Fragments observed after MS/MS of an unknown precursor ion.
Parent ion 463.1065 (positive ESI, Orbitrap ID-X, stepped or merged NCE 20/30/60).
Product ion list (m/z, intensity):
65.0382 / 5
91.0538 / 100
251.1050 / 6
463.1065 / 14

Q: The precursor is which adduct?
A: [M+H]+
Q: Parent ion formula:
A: C23H19N4O5S+
Q: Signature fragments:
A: 91.0538 = benzyl/tropylium
Q: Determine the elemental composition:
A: C23H18N4O5S
Q: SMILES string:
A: O=C1COc2ccc(S(=O)(=O)Nc3ccc4ncn(Cc5ccccc5)c(=O)c4c3)cc2N1
Q: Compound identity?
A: N-(3-benzyl-4-oxo-3,4-dihydroquinazolin-6-yl)-3-oxo-3,4-dihydro-2H-1,4-benzoxazine-6-sulfonamide
